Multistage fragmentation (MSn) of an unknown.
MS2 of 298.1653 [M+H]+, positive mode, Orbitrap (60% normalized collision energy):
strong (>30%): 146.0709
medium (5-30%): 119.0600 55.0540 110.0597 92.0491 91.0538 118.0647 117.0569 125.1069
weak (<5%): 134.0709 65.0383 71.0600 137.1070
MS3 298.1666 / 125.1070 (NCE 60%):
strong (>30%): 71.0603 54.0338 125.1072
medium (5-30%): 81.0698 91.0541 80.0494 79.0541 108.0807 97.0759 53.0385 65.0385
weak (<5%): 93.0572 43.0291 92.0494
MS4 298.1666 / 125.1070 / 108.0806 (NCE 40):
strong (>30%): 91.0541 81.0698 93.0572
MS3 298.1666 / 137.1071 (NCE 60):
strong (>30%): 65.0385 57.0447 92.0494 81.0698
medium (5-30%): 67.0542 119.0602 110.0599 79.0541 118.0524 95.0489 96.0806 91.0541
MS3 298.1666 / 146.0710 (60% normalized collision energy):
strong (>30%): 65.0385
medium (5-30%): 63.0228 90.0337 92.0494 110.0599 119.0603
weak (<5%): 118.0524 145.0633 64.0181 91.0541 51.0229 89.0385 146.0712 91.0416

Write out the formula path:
C16H20N5O+, minus C9H7N3O gives C7H13N2+, minus H3N gives C7H10N+
C16H20N5O+, minus C8H7N3O gives C8H13N2+
C16H20N5O+, minus C8H12N2O gives C8H8N3+
1. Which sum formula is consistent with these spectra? C16H19N5O
2. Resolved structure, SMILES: c1(C2CCCCC2)noc(Cn2ncc3cc(C)cnc32)n1
